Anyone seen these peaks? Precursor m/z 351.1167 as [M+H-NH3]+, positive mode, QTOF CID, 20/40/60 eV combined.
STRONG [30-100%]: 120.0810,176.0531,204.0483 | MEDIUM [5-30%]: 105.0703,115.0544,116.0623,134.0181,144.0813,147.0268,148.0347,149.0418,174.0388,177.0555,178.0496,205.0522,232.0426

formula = C20H21N3O2S
fragments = 232.0426 C12H10NO2S+; 204.0483 C11H10NOS+; 176.0531 C10H10NS+; 174.0388 C10H8NS+; 144.0813 C10H10N+; 120.0810 C8H10N+; 105.0703 C8H9+
smiles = Cc1sc(=O)n(CC(=O)N(C)c2ccc(CN)cc2)c1-c1ccccc1
